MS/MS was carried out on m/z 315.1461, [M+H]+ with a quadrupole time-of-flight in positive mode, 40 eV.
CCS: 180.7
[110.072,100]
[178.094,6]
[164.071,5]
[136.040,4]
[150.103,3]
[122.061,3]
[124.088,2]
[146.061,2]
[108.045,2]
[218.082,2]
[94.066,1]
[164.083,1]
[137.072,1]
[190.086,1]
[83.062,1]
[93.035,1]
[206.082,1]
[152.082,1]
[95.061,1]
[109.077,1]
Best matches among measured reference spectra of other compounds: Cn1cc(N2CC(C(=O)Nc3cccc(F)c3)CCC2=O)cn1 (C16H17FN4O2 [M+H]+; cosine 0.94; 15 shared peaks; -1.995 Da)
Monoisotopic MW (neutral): 314.1379
Best-fit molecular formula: C16H18N4O3
Annotate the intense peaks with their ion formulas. 164.071 C9H10NO2+, 150.103 C8H12N3+, 136.040 C7H6NO2+, 110.072 C5H8N3+
Give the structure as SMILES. Cn1cc(N2CC(C(=O)Nc3cccc(O)c3)CCC2=O)cn1
Proper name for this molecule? N-(3-hydroxyphenyl)-1-(1-methyl-1H-pyrazol-4-yl)-6-oxopiperidine-3-carboxamide
